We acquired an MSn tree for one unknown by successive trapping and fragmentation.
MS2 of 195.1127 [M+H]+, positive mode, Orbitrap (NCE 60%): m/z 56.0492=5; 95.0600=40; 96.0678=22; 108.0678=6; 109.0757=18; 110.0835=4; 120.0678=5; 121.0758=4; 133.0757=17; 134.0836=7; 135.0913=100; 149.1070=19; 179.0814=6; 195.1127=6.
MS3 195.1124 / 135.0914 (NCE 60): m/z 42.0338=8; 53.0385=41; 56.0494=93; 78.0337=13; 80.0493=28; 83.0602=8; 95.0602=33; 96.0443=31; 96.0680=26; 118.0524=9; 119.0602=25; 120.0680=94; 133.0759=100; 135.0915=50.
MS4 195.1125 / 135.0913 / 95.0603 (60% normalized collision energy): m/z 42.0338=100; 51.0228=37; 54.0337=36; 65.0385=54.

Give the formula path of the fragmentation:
C10H15N2O2+, minus C2H4O2 gives C8H11N2+, minus C3H4 gives C5H7N2+
{"formula": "C10H14N2O2", "smiles": "C1C(C(=O)O)CC(C)c2nc(C)cn21"}
